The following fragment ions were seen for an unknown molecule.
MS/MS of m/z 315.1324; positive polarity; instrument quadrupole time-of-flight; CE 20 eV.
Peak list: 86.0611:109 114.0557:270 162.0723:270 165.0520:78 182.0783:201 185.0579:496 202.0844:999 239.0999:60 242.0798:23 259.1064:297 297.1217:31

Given [M+H]+, one obtains M = 315.1324 - 1.0073 = 314.1251 Da.
Accurate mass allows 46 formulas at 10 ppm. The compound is C15H17F3N2O2 (+2.9 ppm, 7 rings plus double bonds).
Taking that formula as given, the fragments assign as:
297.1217 C15H16F3N2O+, loss of water (H2O)
259.1064 C12H14F3N2O+, loss of C3H4O
202.0844 C10H11F3N+, loss of C5H7NO2
185.0579 C10H8F3+, loss of C5H10N2O2
114.0557 C5H8NO2+, loss of C10H10F3N
86.0611 C4H8NO+, loss of C11H10F3NO
Likely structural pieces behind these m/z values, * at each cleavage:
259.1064 *NCC(=O)NC1CC1c1ccccc1C(F)(F)F
202.0844 *NC1CC1c1ccccc1C(F)(F)F
185.0579 *C1CC1c1ccccc1C(F)(F)F
114.0557 *C(=O)CNC(=O)CC
Matched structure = N-[({2-[2-(trifluoromethyl)phenyl]cyclopropyl}carbamoyl)methyl]propanamide, C15H17F3N2O2, CCC(=O)NCC(=O)NC1CC1c1ccccc1C(F)(F)F
